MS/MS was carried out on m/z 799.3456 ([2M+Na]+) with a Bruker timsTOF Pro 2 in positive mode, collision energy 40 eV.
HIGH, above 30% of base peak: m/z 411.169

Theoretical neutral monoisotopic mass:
388.1787
Assigned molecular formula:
C24H24N2O3
